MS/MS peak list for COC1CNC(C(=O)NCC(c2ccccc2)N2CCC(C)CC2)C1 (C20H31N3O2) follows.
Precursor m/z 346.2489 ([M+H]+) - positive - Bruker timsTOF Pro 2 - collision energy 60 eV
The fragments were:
strong (30-100%)	68.050,100.076,103.054,120.081
medium (5-30%)	77.039,91.054,93.070,100.112,105.070
CCS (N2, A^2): 189.2
